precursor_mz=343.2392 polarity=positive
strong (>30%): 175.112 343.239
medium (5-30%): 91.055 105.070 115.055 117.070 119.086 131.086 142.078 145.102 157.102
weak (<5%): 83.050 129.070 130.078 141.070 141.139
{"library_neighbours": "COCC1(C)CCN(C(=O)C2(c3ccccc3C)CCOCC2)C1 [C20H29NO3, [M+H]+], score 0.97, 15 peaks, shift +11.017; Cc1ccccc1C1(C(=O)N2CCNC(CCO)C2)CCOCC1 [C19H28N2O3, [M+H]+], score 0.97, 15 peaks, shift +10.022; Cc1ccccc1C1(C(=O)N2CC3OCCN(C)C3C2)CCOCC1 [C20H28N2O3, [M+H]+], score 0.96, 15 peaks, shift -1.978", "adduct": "[M+H]+", "neutral_mass": "342.2307", "formula": "C21H30N2O2", "precursor_ion": "C21H31N2O2+", "smiles": "Cc1ccccc1C1(C(=O)N2CCN3CCCCC3C2)CCOCC1", "name": "2-[4-(2-methylphenyl)oxane-4-carbonyl]-octahydro-1H-pyrido[1,2-a]pyrazine", "instrument": "Bruker timsTOF Pro 2", "collision_energy": "stepped 20/40/60 eV", "ccs": "179.4"}
